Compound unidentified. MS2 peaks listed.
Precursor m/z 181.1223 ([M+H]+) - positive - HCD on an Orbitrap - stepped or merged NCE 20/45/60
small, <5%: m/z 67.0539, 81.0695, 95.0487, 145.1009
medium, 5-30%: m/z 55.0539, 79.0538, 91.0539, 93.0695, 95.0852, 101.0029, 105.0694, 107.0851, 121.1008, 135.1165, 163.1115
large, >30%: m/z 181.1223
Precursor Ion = C11H17O2+
Fragments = 163.1115 C11H15O+, 135.1165 C10H15+, 107.0851 C8H11+, 93.0695 C7H9+, 91.0539 C7H7+
Formula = C11H16O2
Rdbe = 4
Smiles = O1C(=O)C=C2C(C)(C)CCCC12C
Name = Dihydroactinidiolide
Reported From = Nicotiana tabacum, Vitis vinifera, Centipeda minima and 3 more
